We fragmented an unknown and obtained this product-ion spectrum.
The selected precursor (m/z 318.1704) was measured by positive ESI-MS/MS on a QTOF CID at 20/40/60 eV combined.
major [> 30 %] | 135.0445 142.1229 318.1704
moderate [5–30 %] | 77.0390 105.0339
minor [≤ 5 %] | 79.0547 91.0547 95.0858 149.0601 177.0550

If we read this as [M+H]+, the neutral should be 318.1704 - 1.0073 = 317.1631 Da.
Taking C18H23NO4 from the 26 candidates at 10 ppm (+1.3 ppm error, RDBE 8).
Product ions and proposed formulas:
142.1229 C8H16NO+, loss of C10H8O3
135.0445 C8H7O2+, loss of C10H17NO2; methylenedioxybenzyl or methoxybenzoyl
105.0339 C7H5O+, loss of C11H19NO3
79.0547 C6H7+, loss of C12H17NO4
77.0390 C6H5+, loss of C12H19NO4; phenyl
Likely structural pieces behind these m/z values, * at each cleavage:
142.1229 *N1CCC2(CCOCC2)C1
135.0445 *Cc1ccc2c(c1)OCO2
Identified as 3-(1,3-dioxaindan-5-yl)-1-{8-oxa-2-azaspiro[4.5]decan-2-yl}propan-1-one (C18H23NO4); SMILES: c12cc(CCC(=O)N3CCC4(CCOCC4)C3)ccc1OCO2
